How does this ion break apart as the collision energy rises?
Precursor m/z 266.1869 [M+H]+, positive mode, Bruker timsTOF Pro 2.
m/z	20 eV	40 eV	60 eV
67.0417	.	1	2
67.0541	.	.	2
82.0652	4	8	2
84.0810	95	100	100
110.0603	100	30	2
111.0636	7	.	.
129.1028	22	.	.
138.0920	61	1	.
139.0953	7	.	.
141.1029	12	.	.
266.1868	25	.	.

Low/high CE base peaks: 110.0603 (C6H8NO+) / 84.0810 (C5H10N+).
FRAGMENTS	141.1029 C7H13N2O+, 138.0920 C8H12NO+, 129.1028 C6H13N2O+, 110.0603 C6H8NO+, 84.0810 C5H10N+
FORMULA	C14H23N3O2
SMILES	CCc1noc(CC)c1CNC(=O)C1CCCCN1
